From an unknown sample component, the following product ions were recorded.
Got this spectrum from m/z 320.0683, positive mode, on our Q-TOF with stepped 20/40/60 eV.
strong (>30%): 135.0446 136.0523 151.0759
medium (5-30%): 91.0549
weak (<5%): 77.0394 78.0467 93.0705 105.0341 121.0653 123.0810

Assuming [M+H]+, what neutral mass results? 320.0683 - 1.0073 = 319.0610 Da.
Formula: C12H12F3N3O2S, +2.5 ppm, RDBE 7 (one of 72 candidates at 10 ppm).
What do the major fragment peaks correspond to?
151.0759 C9H11O2+, loss of C3H2F3N3S
135.0446 C8H7O2+, loss of C4H6F3N3S
Explained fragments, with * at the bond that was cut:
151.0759 *Cc1cccc(OC)c1OC
135.0446 *c1cccc(OC)c1OC
All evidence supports C12H12F3N3O2S with the connectivity COc1cccc(CNc2nnc(C(F)(F)F)s2)c1OC.
